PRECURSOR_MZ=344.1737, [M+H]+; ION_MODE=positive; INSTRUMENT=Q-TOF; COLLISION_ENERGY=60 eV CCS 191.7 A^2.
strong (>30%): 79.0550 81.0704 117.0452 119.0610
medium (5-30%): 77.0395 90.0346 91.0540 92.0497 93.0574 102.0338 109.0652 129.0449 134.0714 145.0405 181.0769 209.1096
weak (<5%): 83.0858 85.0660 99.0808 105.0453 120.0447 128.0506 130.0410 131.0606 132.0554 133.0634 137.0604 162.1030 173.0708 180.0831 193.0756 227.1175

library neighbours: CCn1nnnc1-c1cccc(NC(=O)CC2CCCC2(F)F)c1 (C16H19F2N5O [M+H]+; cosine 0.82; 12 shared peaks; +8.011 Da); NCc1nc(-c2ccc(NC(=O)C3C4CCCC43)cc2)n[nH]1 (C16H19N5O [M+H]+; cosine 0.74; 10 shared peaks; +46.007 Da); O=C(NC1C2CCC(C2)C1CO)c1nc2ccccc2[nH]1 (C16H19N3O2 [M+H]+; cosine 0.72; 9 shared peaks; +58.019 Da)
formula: C17H21N5O3
fragments: 109.0652 C7H9O+; 102.0338 C7H4N+; 93.0574 C6H7N+; 92.0497 C6H6N+; 90.0346 C6H4N+; 81.0704 C6H9+; 79.0550 C6H7+; 77.0395 C6H5+
smiles: CCn1nnnc1-c1cccc(NC(=O)C2CCC(C(=O)O)CC2)c1
name: (1r,4r)-4-{[3-(1-ethyl-1H-1,2,3,4-tetrazol-5-yl)phenyl]carbamoyl}cyclohexane-1-carboxylic acid
